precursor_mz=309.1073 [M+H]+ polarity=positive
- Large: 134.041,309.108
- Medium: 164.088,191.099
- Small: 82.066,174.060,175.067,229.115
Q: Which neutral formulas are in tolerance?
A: C15H17FN2O2S (+1.8 ppm), C12H18F2N2O3S (-1.9 ppm), C11H17FN2O7 (-6.3 ppm), C10H20N4O3S2 (+7.6 ppm), C12H21O7P (-8.0 ppm); 51 CHNOPSFCl formulas within 10 ppm
Q: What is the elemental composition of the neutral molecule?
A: C15H17FN2O2S
Q: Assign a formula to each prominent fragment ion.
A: 191.099 C11H12FN2+; 175.067 C10H8FN2+; 174.060 C7H12NO2S+; 164.088 C10H11FN+; 134.041 C8H5FN+
Q: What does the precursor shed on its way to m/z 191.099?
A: C4H6O2S
Q: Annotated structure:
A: N#Cc1cc(F)ccc1CN(C1CC1)C1CCS(=O)(=O)C1
Q: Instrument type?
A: Bruker timsTOF Pro 2
Q: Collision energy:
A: 20 eV
Q: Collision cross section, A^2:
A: 164.6
